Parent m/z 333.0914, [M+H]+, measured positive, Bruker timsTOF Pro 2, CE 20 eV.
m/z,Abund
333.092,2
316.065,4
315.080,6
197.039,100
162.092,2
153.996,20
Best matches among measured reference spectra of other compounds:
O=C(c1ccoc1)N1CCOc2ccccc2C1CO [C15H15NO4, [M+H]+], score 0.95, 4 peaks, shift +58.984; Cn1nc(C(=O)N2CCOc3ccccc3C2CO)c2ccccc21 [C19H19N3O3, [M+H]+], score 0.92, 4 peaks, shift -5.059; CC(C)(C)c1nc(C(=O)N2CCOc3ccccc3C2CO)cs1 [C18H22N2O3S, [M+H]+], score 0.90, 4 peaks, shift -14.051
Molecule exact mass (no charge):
332.0831
Candidate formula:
C16H16N2O4S
Write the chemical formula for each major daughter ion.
316.065 C16H14NO4S+; 315.080 C16H15N2O3S+; 153.996 C6H4NO2S+
Translate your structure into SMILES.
NC(=O)c1ccc(C(=O)N2CCOc3ccccc3C2CO)s1
